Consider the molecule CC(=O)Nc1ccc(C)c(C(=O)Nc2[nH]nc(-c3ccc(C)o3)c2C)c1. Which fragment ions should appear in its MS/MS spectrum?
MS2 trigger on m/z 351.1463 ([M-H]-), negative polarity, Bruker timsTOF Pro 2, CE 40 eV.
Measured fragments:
masses = [134.0719, 146.0606, 158.0378, 160.0510, 174.0568, 176.0830, 202.0625, 309.1373];
heights = [349, 580, 56, 261, 72, 747, 1000, 139];
Ion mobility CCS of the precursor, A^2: 190.5
